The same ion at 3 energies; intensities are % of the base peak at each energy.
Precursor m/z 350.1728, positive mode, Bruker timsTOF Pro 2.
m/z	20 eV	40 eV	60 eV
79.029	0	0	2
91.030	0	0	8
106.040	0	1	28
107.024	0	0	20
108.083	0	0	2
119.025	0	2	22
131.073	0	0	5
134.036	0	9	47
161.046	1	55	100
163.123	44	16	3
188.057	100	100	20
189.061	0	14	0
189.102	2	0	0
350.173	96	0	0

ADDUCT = [M+H]+
FRAGMENTS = 188.057 C8H6N5O+, 163.123 C10H15N2+, 134.036 C6H4N3O+, 119.025 C6H3N2O+, 106.040 C5H4N3+
FORMULA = C18H19N7O
SMILES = O=C(Nc1ccc(-n2nccn2)nc1)N1CCC(c2cccnc2)CC1
